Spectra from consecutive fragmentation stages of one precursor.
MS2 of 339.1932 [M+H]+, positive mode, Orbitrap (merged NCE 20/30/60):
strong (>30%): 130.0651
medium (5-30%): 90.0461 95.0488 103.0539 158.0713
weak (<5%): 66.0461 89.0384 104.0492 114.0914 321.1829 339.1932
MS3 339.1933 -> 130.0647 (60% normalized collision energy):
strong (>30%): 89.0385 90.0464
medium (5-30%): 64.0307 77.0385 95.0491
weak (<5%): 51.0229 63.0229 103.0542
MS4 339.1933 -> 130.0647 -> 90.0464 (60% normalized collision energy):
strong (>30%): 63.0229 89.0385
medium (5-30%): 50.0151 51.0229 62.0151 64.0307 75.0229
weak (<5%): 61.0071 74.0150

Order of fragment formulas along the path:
C18H23N6O+ -(C9H15N5O)-> C9H8N+ -(C2H2N)-> C7H6+
Q: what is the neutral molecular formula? C18H22N6O. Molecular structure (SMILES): OC1CC(Cn2cccn2)CC1NCc1ccc(-n2ccnn2)cc1.
